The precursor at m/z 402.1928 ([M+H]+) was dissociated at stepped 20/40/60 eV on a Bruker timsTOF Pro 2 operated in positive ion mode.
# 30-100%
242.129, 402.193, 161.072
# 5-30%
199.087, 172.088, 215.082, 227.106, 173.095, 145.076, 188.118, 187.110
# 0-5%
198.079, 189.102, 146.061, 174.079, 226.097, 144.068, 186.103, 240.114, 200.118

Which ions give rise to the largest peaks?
242.129 C14H16N3O+; 199.087 C12H11N2O+; 161.072 C9H9N2O+
Fragment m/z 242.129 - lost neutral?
C9H8N2O
State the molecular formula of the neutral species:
C23H23N5O2
Identified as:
N-[2-(dimethylamino)quinolin-6-yl]-3-(8-methyl-4-oxo-3,4-dihydroquinazolin-3-yl)propanamide
Proposed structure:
Cc1cccc2c(=O)n(CCC(=O)Nc3ccc4nc(N(C)C)ccc4c3)cnc12
